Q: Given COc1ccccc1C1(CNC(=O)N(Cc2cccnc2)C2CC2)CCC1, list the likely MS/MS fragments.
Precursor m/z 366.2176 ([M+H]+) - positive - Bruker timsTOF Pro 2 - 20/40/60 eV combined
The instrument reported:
S (above 30% of base peak): 366.218,92.050,149.108
M (5-30%): 121.066,91.055,94.065
W (below 5%): 132.081,192.114,175.112,117.058,119.061,106.066,175.087,120.068,130.066
